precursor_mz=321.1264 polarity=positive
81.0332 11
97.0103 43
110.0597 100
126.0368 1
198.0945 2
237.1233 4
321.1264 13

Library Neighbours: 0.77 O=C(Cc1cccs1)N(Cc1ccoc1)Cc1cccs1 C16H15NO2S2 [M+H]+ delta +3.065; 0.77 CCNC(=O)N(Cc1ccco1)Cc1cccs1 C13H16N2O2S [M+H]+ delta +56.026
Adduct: [M+H]+
Formula: C16H20N2O3S
Smiles: O=C(NC1CCOCC1)N(Cc1ccoc1)Cc1cccs1
Instrument: Orbitrap ID-X
Collision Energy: NCE 15
